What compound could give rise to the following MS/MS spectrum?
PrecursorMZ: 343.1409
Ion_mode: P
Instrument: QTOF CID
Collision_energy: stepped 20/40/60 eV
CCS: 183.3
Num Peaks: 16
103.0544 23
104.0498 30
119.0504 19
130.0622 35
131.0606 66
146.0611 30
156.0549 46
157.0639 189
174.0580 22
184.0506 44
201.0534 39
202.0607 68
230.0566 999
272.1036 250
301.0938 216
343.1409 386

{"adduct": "[M+H]+", "formula": "C17H18N4O4", "name": "1-carbamoylethyl 6-(furan-2-yl)-1-(propan-2-yl)-1H-pyrazolo[3,4-b]pyridine-4-carboxylate", "smiles": "CC(OC(=O)c1cc(-c2ccco2)nc2c1cnn2C(C)C)C(N)=O"}
